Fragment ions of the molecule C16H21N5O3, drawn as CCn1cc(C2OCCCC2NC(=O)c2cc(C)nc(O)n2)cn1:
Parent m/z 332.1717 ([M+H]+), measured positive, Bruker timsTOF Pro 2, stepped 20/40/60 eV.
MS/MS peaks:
large (30-100%) at m/z 179.1185 / 109.0763.
medium (5-30%) at m/z 81.0454 / 151.0869 / 123.0921 / 86.0602 / 236.1027 / 332.1721.
small (0-5%) at m/z 287.1499 / 109.0394 / 208.1084 / 154.0620 / 95.0609 / 97.0764 / 123.0555.
Ion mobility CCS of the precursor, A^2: 176.3
